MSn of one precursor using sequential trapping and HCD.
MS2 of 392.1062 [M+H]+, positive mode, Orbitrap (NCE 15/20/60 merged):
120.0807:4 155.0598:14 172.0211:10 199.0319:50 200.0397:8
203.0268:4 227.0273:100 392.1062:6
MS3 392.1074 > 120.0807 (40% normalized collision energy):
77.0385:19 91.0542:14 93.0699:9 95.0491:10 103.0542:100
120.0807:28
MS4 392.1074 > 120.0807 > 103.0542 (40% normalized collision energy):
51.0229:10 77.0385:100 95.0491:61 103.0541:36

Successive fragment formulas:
C21H18N3O3S+ -(C13H8N2O3S)-> C8H10N+ -(H3N)-> C8H7+
1. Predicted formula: C21H17N3O3S
2. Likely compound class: Organic acids and derivatives > Carboxylic acids and derivatives > Amino acids, peptides, and analogues
3. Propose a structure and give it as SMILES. O=C(NC(Cc1ccccc1)C(=O)O)c1ccc2nc(-n3cccc3)sc2c1
